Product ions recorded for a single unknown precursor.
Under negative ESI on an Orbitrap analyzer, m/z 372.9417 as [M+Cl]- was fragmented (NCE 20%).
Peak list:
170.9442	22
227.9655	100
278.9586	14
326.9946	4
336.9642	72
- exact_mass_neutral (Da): 337.9725
- Precursor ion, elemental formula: C13H11BrClN2O2S-
- For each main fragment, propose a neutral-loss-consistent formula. 336.9642 C13H10BrN2O2S-, 227.9655 C8H7BrNO2-
- Fragment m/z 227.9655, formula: C8H7BrNO2-
- Neutral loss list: ClH (hydrogen chloride) to 336.9642
- Which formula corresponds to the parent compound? C13H11BrN2O2S
- Rings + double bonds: 9
- Can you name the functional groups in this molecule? amide, benzene ring, thiophene, aryl bromide
- Compound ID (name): 2-(3-bromophenoxy)-N'-(2-thienylmethylene)acetohydrazide
- Write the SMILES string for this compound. O=C(COc1cccc(Br)c1)NN=Cc1cccs1
